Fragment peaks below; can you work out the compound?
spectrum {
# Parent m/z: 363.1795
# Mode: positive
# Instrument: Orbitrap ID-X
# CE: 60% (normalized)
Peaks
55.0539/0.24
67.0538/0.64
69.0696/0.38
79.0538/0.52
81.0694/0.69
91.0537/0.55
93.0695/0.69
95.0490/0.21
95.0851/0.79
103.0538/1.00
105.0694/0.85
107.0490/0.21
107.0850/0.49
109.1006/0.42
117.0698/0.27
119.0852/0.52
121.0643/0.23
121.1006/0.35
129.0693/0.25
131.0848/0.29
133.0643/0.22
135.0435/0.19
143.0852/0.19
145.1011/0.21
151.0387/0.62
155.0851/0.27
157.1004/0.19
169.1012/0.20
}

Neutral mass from [M+H]+: 363.1795 - 1.0073 = 362.1722 Da.
Note: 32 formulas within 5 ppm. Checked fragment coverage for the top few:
C21H27FO2S +1.8 ppm, 95%
C20H26O6 -2.0 ppm, 100%
C21H30OS2 -4.4 ppm, 93%
C11H20F2N10O2 -4.6 ppm, 95%
C24H26OS +4.9 ppm, 93%
C20H26O6 explains m/z 151.0387 as C8H7O3+, a fragment for which C21H27FO2S has no subformula.
Record: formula C20H26O6; mass accuracy -2.0 ppm; RDBE 8; chosen by fragment support.
Identify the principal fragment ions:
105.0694 C8H9+, loss of C12H18O6
103.0538 C8H7+, loss of C12H20O6
95.0851 C7H11+, loss of C13H16O6
93.0695 C7H9+, loss of C13H18O6
81.0694 C6H9+, loss of C14H18O6
Everything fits Enmein, 13-deoxy-19-hydroxy-, (19R)-, C20H26O6, SMILES C=C1C(=O)C23C(=O)OC4CCC(C)(C)C5C(O)OCC45C2CCC1C3O.
To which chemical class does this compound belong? Lipids and lipid-like molecules / Prenol lipids
